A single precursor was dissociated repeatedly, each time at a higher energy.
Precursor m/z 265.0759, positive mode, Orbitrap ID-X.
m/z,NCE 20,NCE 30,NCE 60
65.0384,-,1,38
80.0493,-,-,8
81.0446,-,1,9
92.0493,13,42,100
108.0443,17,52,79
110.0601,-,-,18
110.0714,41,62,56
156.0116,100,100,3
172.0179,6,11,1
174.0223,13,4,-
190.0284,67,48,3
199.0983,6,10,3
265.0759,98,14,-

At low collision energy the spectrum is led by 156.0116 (C6H6NO2S+); at high energy, 92.0493 (C6H6N+) takes over.
- By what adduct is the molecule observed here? [M+H]+
- For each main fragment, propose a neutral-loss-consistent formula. 172.0179 C5H6N3O2S+; 156.0116 C6H6NO2S+; 110.0714 C5H8N3+; 92.0493 C6H6N+
- Neutral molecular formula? C11H12N4O2S
- Which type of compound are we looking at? Benzenoids > Benzene and substituted derivatives > Benzenesulfonamides
- What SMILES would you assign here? Cc1ccnc(NS(=O)(=O)c2ccc(N)cc2)n1
- What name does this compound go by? sulfamerazine
